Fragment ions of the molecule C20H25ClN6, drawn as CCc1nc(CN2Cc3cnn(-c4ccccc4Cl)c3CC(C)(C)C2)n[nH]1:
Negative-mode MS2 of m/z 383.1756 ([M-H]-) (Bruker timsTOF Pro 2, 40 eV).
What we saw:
[94.0393, 6]
[109.0643, 100]
[137.0831, 15]
[154.0524, 8]
[221.0879, 11]
[232.0968, 5]
[238.1347, 10]
[243.1617, 3]
[256.1607, 3]
[274.1095, 20]
[274.1136, 12]
[383.1748, 80]
